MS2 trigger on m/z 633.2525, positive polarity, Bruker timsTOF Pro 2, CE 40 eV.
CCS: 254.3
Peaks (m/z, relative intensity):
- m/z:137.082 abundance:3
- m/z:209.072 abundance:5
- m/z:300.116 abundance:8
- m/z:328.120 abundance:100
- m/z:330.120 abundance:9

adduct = [2M+Na]+
fragments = 328.120 C14H19N5NaOS+
formula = C14H19N5OS
smiles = CCCNC(=O)C(C)SCc1nnnn1-c1ccccc1
name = 2-{[(1-phenyl-1H-1,2,3,4-tetrazol-5-yl)methyl]sulfanyl}-N-propylpropanamide
